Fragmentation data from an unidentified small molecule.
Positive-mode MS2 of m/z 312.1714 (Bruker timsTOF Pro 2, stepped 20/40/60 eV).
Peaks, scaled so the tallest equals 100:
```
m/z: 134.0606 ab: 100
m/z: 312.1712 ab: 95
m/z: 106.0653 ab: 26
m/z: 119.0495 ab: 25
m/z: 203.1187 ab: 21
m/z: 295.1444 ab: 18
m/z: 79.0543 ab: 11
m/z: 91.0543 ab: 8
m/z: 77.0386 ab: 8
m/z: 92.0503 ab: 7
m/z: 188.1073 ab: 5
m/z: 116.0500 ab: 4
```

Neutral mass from [M+H]+: 312.1714 - 1.0073 = 311.1641 Da.
Of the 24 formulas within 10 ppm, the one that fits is C18H21N3O2 (+2.4 ppm, RDBE 10).
Taking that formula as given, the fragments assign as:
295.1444 C18H19N2O2+, loss of ammonia (H3N)
203.1187 C12H15N2O+, loss of C6H7NO
134.0606 C8H8NO+, loss of C10H14N2O
119.0495 C8H7O+, loss of C10H15N3O
106.0653 C7H8N+, loss of C11H14N2O2
92.0503 C6H6N+, loss of C12H16N2O2
91.0543 C7H7+, loss of C11H15N3O2; benzyl/tropylium
79.0543 C6H7+, loss of C12H15N3O2
77.0386 C6H5+, loss of C12H17N3O2; phenyl
These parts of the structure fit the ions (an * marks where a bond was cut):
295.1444 *C(=O)c1cccc(CNC2CCCOC2c2ccncc2)c1
203.1187 *CCCC(*)NCc1cccc(C(N)=O)c1
134.0606 *Cc1cccc(C(N)=O)c1
119.0495 *Cc1cccc(C(*)=O)c1
Annotation: NC(=O)c1cccc(CNC2CCCOC2c2ccncc2)c1, C18H21N3O2
The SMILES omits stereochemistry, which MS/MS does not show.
